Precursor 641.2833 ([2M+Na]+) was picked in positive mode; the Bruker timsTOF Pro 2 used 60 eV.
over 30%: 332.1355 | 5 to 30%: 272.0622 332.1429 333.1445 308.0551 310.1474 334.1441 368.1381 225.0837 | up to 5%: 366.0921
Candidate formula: C18H19N3O2
